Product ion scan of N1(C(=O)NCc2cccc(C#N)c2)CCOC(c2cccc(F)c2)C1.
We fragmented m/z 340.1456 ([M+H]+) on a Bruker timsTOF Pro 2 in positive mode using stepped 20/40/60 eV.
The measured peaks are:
s over 30%: m/z 182.0979
m 5 to 30%: m/z 103.0545 / 109.0455 / 116.0495 / 127.0545 / 136.0561 / 137.0636 / 138.0716 / 164.0880 / 340.1467
w up to 5%: m/z 118.0653 / 123.0603 / 135.0610 / 146.0533 / 147.0606 / 207.0930
CCS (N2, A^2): 181.3
